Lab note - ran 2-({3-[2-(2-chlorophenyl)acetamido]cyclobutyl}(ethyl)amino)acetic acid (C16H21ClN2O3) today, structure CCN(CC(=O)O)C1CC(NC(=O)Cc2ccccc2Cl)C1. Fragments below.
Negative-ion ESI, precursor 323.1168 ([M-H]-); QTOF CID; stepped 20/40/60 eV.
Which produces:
102.0564 <101> (C4H8NO2-)
125.0160 <115> (C7H6Cl-)
128.0712 <57> (C6H10NO2-)
154.0867 <82> (C8H12NO2-)
171.1139 <532> (C8H15N2O2-)
197.0938 <201> (C9H13N2O3-)
323.1178 <999> (C16H20ClN2O3-)
